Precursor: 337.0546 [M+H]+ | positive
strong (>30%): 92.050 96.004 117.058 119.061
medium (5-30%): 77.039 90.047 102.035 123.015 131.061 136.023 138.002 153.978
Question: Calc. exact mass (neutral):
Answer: 336.0463
Question: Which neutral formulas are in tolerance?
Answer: C10H17N4O3PS2 (-1.9 ppm), C12H12N6O2S2 (+3.0 ppm), C9H13F4N2O5P (-7.4 ppm), C13H15Cl2FN2O3 (+8.8 ppm); 118 CHNOPSFCl formulas within 10 ppm
Question: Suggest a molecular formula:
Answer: C12H12N6O2S2
Question: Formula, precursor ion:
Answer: C12H13N6O2S2+
Question: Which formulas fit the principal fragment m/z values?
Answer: 138.002 C6H4NOS+, 136.023 C7H6NS+, 119.061 C7H7N2+, 117.058 C8H7N+, 96.004 C5H4S+
Question: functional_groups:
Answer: sulfonamide; thioether; benzene ring
Question: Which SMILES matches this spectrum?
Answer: C=CCn1nnnc1SCC1=Nc2ccccc2S(=O)(=O)N1
Question: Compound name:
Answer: 3-({[1-(prop-2-en-1-yl)-1H-1,2,3,4-tetrazol-5-yl]sulfanyl}methyl)-2H-1lambda6,2,4-benzothiadiazine-1,1-dione
Question: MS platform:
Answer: Bruker timsTOF Pro 2
Question: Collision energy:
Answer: 60 eV
Question: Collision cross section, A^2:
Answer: 172.1
